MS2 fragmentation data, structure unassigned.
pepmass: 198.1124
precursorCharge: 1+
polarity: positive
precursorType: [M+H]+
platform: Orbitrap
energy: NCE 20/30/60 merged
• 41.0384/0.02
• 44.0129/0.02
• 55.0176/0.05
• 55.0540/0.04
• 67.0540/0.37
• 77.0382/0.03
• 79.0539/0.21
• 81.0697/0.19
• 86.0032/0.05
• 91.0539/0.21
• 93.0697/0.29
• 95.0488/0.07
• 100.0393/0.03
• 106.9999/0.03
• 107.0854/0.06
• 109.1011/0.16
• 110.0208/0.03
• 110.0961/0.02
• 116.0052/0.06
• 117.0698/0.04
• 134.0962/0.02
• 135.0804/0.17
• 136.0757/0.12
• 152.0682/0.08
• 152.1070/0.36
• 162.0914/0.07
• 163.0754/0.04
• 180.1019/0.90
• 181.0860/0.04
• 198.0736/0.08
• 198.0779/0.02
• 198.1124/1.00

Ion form [M+H]+; neutral M computed as 198.1124 - 1.0073 = 197.1051.
Within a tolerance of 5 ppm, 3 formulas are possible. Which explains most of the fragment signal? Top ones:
C10H15NO3 -0.4 ppm, 90%
C8H17F2NS +0.7 ppm, 3%
C5H16ClN5O +4.0 ppm, 0%
C10H15NO3 accounts for m/z 180.1019 as C10H14NO2+, something the runner-up C8H17F2NS cannot do.
C10H15NO3 is favoured by the fragmentation data (-0.4 ppm; RDBE 4).
Diagnostic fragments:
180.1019 C10H14NO2+, loss of water (H2O)
152.1070 C9H14NO+, loss of formic acid (or H2O + CO) (CH2O2)
93.0697 C7H9+, loss of C3H7NO3
91.0539 C7H7+, loss of C3H9NO3
81.0697 C6H9+, loss of C4H7NO3
79.0539 C6H7+, loss of C4H9NO3
67.0540 C5H7+, loss of C5H9NO3
Substructure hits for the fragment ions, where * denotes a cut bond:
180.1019 *C(=O)C1CC(=O)NC2CCCCC21
152.1070 *C1CC(=O)NC2CCCCC12
81.0697 *C1CCCCC1*
79.0539 *C1CCCCC1*
We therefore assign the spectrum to O=C1CC(C(=O)O)C2CCCCC2N1, a compound of formula C10H15NO3.
